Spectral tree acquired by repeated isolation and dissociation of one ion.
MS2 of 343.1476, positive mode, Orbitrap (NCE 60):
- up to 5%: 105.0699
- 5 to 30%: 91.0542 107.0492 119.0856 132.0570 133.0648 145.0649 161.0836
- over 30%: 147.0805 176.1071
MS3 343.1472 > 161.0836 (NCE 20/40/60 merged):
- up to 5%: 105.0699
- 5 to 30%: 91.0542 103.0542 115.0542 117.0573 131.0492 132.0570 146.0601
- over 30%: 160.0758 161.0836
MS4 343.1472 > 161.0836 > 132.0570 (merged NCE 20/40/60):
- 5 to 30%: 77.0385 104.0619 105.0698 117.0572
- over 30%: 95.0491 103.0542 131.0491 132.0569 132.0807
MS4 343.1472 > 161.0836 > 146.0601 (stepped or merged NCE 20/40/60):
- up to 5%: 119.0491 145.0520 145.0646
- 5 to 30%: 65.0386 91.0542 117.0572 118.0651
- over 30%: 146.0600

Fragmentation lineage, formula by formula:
C19H23N2O2S+ -(C9H12NOS)-> C10H11NO+ -(CH3N)-> C9H8O+
C19H23N2O2S+ -(C9H12NOS)-> C10H11NO+ -(CH3)-> C9H8NO+
ADDUCT	[M+H]+
FORMULA	C19H22N2O2S
SMILES	CSc1cccc(NC(=O)CN2CCc3ccc(O)cc3CC2)c1
